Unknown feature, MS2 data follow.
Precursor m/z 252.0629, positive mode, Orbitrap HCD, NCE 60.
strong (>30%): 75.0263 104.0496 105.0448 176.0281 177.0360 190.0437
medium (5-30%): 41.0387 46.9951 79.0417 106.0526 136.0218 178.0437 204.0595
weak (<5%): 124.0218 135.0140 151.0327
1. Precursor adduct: [M+H]+
2. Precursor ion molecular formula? C11H14N3S2+
3. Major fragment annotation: 190.0437 C9H8N3S+, 177.0360 C8H7N3S+, 176.0281 C8H6N3S+, 75.0263 C3H7S+, 46.9951 CH3S+
4. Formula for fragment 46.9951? CH3S+
5. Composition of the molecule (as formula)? C11H13N3S2
6. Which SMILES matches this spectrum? n1c(-c2cccnc2)csc1NCCSC
